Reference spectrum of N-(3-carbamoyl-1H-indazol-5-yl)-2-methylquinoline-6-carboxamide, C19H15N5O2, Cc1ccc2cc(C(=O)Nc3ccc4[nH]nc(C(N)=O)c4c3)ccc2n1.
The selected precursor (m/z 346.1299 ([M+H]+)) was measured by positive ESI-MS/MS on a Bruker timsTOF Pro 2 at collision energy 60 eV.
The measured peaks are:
big peaks (> 30 %): [115.0549,142.0658,170.0610]
small peaks (≤ 5 %): [140.0500,141.0573]
Collision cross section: 177.4
